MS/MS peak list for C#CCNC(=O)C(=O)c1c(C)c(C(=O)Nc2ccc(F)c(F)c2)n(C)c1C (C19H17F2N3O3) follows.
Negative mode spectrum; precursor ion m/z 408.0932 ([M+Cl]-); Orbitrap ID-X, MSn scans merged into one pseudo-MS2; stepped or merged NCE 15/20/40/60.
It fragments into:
strong: 263.099; 372.115
medium: 41.998; 128.031; 154.011
weak: 108.082
